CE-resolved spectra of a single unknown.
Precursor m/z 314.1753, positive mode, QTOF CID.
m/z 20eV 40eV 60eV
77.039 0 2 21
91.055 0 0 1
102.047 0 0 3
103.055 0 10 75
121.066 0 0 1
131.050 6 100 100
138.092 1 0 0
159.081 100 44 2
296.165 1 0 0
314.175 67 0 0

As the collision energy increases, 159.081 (C11H11O+) gives way to 131.050 (C9H7O+) as the dominant ion.
Question: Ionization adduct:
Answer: [M+H]+
Question: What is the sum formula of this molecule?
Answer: C19H23NO3
Question: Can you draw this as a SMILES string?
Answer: O=C(O)C1CN(C(=O)c2ccc(C3CCC3)cc2)CC1C1CC1
